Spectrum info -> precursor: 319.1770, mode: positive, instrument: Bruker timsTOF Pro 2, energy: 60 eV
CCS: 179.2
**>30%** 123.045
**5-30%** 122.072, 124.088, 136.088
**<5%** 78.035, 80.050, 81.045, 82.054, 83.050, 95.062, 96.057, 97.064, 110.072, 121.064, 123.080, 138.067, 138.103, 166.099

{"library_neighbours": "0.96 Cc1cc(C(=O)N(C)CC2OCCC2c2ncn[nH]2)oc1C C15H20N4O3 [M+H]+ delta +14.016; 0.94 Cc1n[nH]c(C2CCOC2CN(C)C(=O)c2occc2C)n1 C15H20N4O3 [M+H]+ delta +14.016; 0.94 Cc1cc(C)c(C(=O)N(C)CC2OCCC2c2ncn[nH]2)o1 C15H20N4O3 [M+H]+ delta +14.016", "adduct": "[M+H]+", "formula": "C16H22N4O3", "fragments": "166.099 C8H12N3O+, 136.088 C7H10N3+, 124.088 C6H10N3+, 123.045 C7H7O2+, 122.072 C6H8N3+, 96.057 C4H6N3+, 95.062 C5H7N2+", "rdbe": "8", "smiles": "Cc1n[nH]c(C2CCOC2CN(C)C(=O)c2cc(C)c(C)o2)n1"}
